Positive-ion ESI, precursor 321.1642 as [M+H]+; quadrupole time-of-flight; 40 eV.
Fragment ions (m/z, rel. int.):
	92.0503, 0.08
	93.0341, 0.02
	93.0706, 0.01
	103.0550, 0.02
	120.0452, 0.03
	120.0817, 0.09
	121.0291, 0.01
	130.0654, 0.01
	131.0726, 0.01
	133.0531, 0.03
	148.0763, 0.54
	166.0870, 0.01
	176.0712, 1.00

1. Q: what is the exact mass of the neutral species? 320.1558
2. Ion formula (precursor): C17H25N2O2S+
3. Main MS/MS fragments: 176.0712 C10H10NO2+, 148.0763 C9H10NO+, 133.0531 C8H7NO+, 120.0817 C8H10N+, 92.0503 C6H6N+
4. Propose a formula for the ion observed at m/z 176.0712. C10H10NO2+
5. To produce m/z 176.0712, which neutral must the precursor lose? C7H15NS
6. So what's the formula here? C17H24N2O2S
7. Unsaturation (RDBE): 7
8. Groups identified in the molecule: amide, thioether, benzene ring
9. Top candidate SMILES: CCC(=O)Nc1cccc(C(=O)N2CCSC(C(C)C)C2)c1
